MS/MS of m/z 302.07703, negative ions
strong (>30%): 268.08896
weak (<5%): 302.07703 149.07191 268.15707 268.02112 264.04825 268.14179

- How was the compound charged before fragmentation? [M-H]-
- Uncharged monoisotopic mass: 303.0842
- From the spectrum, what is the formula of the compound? C15H14FN3OS
- Title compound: N-[4-({[(4-fluorophenyl)amino]carbonothioyl}amino)phenyl]acetamide
- Translate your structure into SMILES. CC(=O)Nc1ccc(NC(=S)Nc2ccc(F)cc2)cc1
- Instrument: Orbitrap ID-X
- Which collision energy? NCE 15
